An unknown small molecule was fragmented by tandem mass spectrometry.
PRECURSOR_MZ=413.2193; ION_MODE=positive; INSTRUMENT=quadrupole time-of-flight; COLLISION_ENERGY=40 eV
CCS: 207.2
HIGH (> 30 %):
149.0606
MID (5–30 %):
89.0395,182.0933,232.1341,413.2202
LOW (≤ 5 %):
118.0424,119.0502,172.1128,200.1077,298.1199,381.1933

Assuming [M+H]+, what neutral mass results? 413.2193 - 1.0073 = 412.2120 Da.
At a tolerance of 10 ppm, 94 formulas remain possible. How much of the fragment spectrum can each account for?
C19H29FN4O5 -0.4 ppm, 100%
C15H28N10O2S +0.7 ppm, 100%
C20H33N2O5P -1.7 ppm, 100%
C22H28N4O4 +2.3 ppm, 100%
Fragment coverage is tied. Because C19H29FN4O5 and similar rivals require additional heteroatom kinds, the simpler C22H28N4O4 is chosen (+2.3 ppm; RDBE 11).
Key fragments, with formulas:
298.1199 C16H16N3O3+, loss of C6H13NO
232.1341 C14H18NO2+, loss of C8H11N3O2
182.0933 C8H12N3O2+, loss of C14H17NO2
149.0606 C9H9O2+, loss of C13H20N4O2
89.0395 C7H5+, loss of C15H24N4O4
Candidate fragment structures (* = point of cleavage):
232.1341 *C1CCCN(C(=O)c2ccc(COC)cc2)C1
182.0933 *n1ncc(N2CCOCC2)cc1=O
149.0606 *C(=O)c1ccc(COC)cc1
89.0395 *Cc1ccc(*)cc1
So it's c1cc(C(=O)N2CCCC(n3ncc(N4CCOCC4)cc3=O)C2)ccc1COC, which fits C22H28N4O4.
